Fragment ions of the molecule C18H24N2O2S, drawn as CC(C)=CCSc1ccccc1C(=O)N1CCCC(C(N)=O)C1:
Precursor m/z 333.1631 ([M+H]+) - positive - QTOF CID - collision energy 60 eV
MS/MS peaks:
large, above 30% of base peak: m/z 84.081 [C5H10N+] / 109.011 [C6H5S+] / 137.006 [C7H5OS+]
medium, 5-30%: m/z 65.039 [C5H5+] / 69.071 [C5H9+] / 91.055 / 100.076 [C5H10NO+] / 112.076 [C6H10NO+] / 129.070 / 130.078 / 135.027 [C8H7S+]
small, below 5%: m/z 128.062 / 163.023 [C9H7OS+]
Collision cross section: 177.8
